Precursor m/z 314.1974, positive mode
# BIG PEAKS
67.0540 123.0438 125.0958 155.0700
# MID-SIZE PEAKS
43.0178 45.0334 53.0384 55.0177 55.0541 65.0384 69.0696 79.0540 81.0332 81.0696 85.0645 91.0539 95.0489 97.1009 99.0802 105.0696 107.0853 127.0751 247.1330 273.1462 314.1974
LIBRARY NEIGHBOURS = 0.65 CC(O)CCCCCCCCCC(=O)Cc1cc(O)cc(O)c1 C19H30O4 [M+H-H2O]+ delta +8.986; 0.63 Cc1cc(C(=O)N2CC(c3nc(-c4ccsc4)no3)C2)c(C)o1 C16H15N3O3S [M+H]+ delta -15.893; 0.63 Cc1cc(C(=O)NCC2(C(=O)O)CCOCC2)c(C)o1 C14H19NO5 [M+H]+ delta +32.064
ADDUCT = [M+NH4]+
NEUTRAL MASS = 296.1624
CANDIDATE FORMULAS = C17H28S2 (+1.1 ppm), C14H29FOS2 (-2.7 ppm), C16H24O5 (+4.1 ppm), C10H17FN10 (+4.7 ppm), C14H26F2O2S (+4.8 ppm); 11 CHNOPSFCl formulas within 5 ppm
FORMULA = C16H24O5
FRAGMENTS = 155.0700 C8H11O3+, 123.0438 C7H7O2+, 67.0540 C5H7+
NP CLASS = Terpenoids; Meroterpenoids
SMILES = COC1C(=O)CCC2(CO2)C1(O)C1(C)OC1CC=C(C)C
NAME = Ovalicin
REPORTED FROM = Pseudallescheria boydii
INSTRUMENT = Orbitrap ID-X
COLLISION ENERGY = stepped or merged NCE 20/30/60
